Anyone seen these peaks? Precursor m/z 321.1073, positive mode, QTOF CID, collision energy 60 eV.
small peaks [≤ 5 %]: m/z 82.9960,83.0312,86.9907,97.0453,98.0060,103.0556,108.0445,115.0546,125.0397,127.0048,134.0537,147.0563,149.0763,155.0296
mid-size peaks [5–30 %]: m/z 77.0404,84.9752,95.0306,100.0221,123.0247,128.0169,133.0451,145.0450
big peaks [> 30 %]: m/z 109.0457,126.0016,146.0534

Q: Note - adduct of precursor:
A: [M+H]+
Q: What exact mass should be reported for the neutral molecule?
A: 320.0995
Q: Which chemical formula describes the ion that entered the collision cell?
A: C16H18FN2O2S+
Q: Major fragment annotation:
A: 146.0534 C10H7F+, 145.0450 C10H6F+, 133.0451 C9H6F+, 128.0169 C5H6NOS+, 123.0247 C7H4FO+, 109.0457 C7H6F+, 100.0221 C4H6NS+, 95.0306 C6H4F+
Q: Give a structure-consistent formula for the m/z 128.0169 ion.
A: C5H6NOS+
Q: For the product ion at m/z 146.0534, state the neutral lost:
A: C6H11N2O2S
Q: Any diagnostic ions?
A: 109.0457 = fluorobenzyl
Q: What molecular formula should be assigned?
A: C16H17FN2O2S
Q: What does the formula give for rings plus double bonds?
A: 9
Q: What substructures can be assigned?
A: amide, benzene ring, aryl fluoride
Q: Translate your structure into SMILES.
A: Cc1nscc1C(=O)NCC1CCOC1c1ccc(F)cc1
Q: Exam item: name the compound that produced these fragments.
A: N-{[(2R,3S)-2-(4-fluorophenyl)oxolan-3-yl]methyl}-3-methyl-1,2-thiazole-4-carboxamide
